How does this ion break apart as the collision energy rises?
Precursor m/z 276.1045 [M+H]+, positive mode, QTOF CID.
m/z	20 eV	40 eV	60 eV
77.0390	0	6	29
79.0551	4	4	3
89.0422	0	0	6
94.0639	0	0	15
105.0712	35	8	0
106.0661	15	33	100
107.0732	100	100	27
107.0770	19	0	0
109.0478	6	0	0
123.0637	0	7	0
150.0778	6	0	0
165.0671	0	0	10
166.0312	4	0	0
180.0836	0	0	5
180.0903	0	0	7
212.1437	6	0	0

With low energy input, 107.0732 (C7H9N+) is the prominent product ion; with high energy input, 106.0661 (C7H8N+) is.
formula	C15H17NO2S
smiles	Cc1ccc(S(=O)(=O)Nc2ccccc2C)c(C)c1
name	2,4-dimethyl-N-(2-methylphenyl)benzene-1-sulfonamide
